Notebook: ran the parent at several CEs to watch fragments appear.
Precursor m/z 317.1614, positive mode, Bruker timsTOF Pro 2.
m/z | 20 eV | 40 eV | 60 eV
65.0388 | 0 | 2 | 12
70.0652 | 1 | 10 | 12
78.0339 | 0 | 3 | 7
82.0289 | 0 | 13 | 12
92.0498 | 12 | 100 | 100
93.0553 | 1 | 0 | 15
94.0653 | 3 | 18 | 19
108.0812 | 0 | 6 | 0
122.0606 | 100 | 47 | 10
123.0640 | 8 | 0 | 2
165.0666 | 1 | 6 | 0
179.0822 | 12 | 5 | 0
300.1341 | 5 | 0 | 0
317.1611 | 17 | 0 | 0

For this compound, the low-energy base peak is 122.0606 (C7H8NO+) and the high-energy base peak is 92.0498 (C6H6N+).
adduct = [M+H]+
fragments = 179.0822 C9H11N2O2+; 122.0606 C7H8NO+; 94.0653 C6H8N+; 92.0498 C6H6N+; 82.0289 C4H4NO+; 70.0652 C4H8N+
formula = C16H20N4O3
smiles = COc1ncccc1CNC(=O)N1CCCC1c1cc(C)no1
